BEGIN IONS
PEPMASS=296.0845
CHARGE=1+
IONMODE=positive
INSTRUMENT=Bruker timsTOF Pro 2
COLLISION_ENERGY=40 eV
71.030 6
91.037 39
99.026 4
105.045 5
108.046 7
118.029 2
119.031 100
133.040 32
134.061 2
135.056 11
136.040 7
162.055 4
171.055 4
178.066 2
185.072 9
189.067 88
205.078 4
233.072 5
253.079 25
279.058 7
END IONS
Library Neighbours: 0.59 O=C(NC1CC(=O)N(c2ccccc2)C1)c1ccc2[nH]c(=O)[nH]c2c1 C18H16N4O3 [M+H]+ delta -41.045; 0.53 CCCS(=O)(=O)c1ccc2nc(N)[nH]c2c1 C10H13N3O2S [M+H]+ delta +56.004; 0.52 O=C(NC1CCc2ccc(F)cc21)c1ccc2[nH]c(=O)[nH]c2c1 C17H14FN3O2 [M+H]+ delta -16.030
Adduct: [M+H]+
Formula: C13H11F2N3O3
Neutral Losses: CHNO (isocyanic acid) to 253.079
Rdbe: 9
Smiles: NC(=O)c1nc2cc(NC(=O)C3CC(F)(F)C3)ccc2o1
